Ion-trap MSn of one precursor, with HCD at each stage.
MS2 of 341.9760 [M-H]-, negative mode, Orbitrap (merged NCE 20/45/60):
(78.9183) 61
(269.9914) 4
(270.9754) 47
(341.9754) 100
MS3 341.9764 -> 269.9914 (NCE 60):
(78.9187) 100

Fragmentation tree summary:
C16H9BrNO3- -(C2O3)-> C14H9BrN-
FORMULA: C16H10BrNO3
SMILES: O=C1NC(=O)C(c2ccc(-c3ccc(Br)cc3)cc2)=C1O
